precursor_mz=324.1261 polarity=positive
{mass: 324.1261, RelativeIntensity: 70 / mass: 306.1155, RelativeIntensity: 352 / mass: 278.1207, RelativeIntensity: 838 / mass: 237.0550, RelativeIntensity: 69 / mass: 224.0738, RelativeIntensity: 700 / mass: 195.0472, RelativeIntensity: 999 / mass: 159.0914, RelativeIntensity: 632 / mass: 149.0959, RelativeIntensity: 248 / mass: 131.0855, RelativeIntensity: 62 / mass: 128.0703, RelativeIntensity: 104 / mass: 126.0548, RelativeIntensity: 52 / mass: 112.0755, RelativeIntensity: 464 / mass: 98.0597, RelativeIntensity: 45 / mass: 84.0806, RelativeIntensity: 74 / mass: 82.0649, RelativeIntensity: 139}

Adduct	[M+H]+
Formula	C16H21NO4S
Diagnostic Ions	84.0806 = tetrahydropyridinium (piperidine type)
Smiles	O=C(O)C1CCN(S(=O)(=O)c2ccc3c(c2)CCCC3)CC1
Instrument	Orbitrap ID-X
Collision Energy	30% (normalized)
